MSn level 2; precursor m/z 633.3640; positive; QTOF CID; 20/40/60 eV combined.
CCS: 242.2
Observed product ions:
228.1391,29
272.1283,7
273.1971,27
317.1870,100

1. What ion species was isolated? [2M+H]+
2. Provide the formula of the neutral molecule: C18H24N2O3
3. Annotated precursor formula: C36H49N4O6+
4. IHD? 8
5. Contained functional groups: carboxylic acid; amide; tertiary amine; benzene ring
6. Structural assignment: CN(C)CCc1ccc(NC(=O)C2(C(=O)O)CC=CCC2)cc1
